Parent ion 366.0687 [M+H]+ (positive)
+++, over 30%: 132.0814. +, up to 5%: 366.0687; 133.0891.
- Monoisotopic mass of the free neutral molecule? 365.0601
- Which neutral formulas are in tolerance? C11H13F2N5O5S (+2.4 ppm), C15H13F5NO2P (+2.8 ppm), C14H10ClF2N7O (+3.0 ppm), C16H16ClN3O3S (+3.7 ppm), C11H8FN9O5 (-5.0 ppm); 68 CHNOPSFCl formulas within 5 ppm
- Give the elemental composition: C16H16ClN3O3S
- Assign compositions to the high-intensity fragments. 132.0814 C9H10N+
- Assigned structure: O=S(N)(=O)c1cc(C(=O)NN2c3ccccc3CC2C)ccc1Cl
- Name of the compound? Indapamide
- MS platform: Orbitrap ID-X
- Collision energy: NCE 15
